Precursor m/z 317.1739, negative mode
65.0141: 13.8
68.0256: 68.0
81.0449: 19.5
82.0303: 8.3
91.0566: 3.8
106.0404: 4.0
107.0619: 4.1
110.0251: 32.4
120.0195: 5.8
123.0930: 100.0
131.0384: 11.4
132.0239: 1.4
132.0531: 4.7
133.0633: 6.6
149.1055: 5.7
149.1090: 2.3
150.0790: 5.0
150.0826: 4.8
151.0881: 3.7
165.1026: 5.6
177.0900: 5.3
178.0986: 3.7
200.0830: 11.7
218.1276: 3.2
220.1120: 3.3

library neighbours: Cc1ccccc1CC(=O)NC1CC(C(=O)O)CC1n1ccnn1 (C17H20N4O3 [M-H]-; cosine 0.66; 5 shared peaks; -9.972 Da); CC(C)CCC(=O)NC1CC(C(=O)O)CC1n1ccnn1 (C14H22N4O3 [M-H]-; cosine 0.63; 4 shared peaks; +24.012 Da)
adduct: [M-H]-
candidate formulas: C14H26F4O3 (-2.0 ppm), C15H22N6O2 (+2.4 ppm), C10H22F4N6O (+6.5 ppm), C16H27FO5 (-9.7 ppm); 25 CHNOPSFCl formulas within 10 ppm
formula: C15H22N6O2
smiles: CC(C)(C)c1cc(C(=O)N2CCC(O)(Cn3ccnn3)C2)[nH]n1
instrument: Bruker timsTOF Pro 2
collision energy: 60 eV
ccs: 179.1
